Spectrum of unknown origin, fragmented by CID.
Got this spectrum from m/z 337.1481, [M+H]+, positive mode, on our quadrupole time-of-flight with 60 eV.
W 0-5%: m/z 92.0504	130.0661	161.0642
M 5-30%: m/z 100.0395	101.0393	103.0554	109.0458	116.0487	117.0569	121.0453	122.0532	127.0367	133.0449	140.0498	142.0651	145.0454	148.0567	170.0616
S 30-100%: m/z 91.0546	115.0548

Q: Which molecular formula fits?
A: C16H18F2N4O2
Q: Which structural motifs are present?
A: amide; methoxy; benzene ring; pyrrolidine
Q: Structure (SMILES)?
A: FC(F)(Cn1cc(C(=O)N2CCC(OC)C2)nn1)c1ccccc1
